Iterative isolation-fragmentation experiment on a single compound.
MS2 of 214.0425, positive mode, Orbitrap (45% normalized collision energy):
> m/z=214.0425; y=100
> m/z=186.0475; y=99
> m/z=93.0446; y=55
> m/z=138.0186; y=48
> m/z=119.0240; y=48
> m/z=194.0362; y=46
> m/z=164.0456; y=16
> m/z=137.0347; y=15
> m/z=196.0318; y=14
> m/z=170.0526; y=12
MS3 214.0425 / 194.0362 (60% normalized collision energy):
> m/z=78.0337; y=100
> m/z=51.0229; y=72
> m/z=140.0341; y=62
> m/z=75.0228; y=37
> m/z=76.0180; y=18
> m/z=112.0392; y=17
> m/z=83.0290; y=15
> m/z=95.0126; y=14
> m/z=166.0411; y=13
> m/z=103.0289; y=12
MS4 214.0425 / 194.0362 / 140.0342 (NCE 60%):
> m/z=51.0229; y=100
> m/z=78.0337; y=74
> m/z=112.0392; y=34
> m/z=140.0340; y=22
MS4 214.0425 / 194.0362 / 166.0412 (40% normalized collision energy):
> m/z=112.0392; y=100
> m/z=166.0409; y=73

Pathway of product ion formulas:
C8H6F2N3O2+, minus FH gives C8H5FN3O2+, minus CO gives C7H5FN3O+
- Which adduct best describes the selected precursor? [M+H]+
- Chemical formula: C8H5F2N3O2
- What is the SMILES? O=C(O)c1ccc2nnc(C(F)F)n2c1
